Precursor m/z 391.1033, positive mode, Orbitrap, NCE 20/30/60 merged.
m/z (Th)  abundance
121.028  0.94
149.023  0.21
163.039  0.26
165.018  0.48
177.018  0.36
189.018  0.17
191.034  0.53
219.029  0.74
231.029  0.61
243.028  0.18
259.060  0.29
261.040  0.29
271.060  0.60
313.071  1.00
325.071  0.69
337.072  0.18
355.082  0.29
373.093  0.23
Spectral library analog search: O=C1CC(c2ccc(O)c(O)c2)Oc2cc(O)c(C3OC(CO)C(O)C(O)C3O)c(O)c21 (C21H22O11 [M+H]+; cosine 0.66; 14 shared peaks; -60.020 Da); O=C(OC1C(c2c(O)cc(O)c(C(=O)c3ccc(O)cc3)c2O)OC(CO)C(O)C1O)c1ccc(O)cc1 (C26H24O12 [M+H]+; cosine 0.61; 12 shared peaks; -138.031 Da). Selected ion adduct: [M+H-H2O]+. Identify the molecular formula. C19H20O10. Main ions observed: 313.071 C17H13O6+, 219.029 C11H7O5+, 121.028 C7H5O2+. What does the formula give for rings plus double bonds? 10. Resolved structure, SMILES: OCC1OC(c2c(O)cc(O)c(C(=O)c3ccc(O)cc3)c2O)C(O)C(O)C1O. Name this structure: Iriflophenone 3-C-glucoside. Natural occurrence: Aquilaria sinensis.
